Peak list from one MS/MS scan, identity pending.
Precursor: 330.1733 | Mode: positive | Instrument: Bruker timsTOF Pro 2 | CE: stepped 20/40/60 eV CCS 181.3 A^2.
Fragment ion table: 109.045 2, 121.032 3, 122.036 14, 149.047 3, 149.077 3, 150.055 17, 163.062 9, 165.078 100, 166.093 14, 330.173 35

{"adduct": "[M+H]+", "formula": "C17H20FN5O", "smiles": "CN(C)c1ncc(NC(=O)N2CCCC2c2cccc(F)c2)cn1", "name": "N-[2-(dimethylamino)pyrimidin-5-yl]-2-(3-fluorophenyl)pyrrolidine-1-carboxamide"}
